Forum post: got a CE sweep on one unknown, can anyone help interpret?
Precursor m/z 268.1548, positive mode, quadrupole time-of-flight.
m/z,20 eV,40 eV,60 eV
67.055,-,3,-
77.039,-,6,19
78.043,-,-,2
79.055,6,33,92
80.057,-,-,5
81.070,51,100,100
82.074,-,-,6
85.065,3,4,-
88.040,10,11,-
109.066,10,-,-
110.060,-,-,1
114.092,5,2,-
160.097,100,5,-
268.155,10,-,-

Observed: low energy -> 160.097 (C7H14NO3+) base peak; high energy -> 81.070 (C6H9+) base peak.
ADDUCT: [M+H]+
FRAGMENTS: 160.097 C7H14NO3+; 109.066 C7H9O+; 88.040 C3H6NO2+; 81.070 C6H9+; 79.055 C6H7+; 77.039 C6H5+
FORMULA: C14H21NO4
SMILES: C(=O)(C1CC=CCC1)N(CC(=O)O)C1CCOCC1
